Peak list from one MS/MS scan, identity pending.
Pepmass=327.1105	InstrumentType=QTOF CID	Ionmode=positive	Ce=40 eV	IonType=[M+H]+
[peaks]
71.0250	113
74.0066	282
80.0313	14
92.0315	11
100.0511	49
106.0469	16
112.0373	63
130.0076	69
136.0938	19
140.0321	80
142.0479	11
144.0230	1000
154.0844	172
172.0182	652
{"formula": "C11H17F3N4O2S", "smiles": "CC(C)CN(CC(F)(F)F)C(=O)CSc1n[nH]c(=O)n1C"}
